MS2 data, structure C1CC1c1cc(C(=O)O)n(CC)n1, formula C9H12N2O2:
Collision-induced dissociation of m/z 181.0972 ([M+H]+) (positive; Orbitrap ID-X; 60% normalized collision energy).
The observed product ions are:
30-100% | 95.049	77.038	53.002	53.038	153.066
5-30% | 105.044	51.023	135.055	80.049	79.018	67.029	79.054
